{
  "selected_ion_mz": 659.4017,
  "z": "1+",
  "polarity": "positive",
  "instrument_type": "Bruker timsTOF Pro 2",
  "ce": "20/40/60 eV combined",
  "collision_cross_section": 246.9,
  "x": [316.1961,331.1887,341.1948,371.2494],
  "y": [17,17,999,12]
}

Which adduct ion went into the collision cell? [2M+Na]+
Anyone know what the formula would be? C17H26N4O2
Peak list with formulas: 341.1948 C17H26N4NaO2+
